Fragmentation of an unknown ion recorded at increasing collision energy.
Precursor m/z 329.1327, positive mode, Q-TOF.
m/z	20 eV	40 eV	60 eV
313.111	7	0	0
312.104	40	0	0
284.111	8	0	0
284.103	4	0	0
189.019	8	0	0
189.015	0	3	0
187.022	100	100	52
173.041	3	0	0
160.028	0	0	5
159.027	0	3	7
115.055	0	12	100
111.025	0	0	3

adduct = [M+H]+
fragments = 312.104 C18H18NO2S+; 187.022 C11H7OS+
formula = C18H20N2O2S
smiles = NC(=O)CN(C(=O)c1cc(-c2ccccc2)cs1)C1CCCC1
